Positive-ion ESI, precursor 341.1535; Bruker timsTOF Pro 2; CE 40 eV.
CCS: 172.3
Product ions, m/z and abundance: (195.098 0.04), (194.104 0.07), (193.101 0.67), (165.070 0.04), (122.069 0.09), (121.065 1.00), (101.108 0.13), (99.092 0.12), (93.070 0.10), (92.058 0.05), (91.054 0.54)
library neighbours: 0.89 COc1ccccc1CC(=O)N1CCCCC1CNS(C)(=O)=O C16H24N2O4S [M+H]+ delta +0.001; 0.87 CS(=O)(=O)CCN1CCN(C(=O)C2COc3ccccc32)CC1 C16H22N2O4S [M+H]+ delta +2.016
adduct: [M+H]+
formula: C16H24N2O4S
fragments: 121.065 C8H9O+, 101.108 C5H13N2+, 91.054 C7H7+
smiles: CCS(=O)(=O)N1CCCN(C(=O)Cc2ccccc2OC)CC1
